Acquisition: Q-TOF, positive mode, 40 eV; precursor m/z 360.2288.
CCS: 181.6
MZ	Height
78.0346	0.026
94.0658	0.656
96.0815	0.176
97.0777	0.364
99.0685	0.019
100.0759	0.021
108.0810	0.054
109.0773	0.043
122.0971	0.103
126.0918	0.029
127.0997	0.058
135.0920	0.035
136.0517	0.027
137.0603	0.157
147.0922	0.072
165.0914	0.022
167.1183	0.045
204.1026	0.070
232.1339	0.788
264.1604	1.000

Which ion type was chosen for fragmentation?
[M+H]+
Mass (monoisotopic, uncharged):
359.2209
Report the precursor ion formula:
C20H30N3O3+
Major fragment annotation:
264.1604 C15H22NO3+; 232.1339 C14H18NO2+; 94.0658 C6H8N+
Note: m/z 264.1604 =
C15H22NO3+
What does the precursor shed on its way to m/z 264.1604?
C5H8N2
Empirical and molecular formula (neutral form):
C20H29N3O3
RDB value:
8
Functional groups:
methoxy, tertiary amine, benzene ring, pyrrolidine, imidazole
Structure, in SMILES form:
CCOc1ccccc1OCCN1CC(OC)CC1c1nc(C)c(C)[nH]1
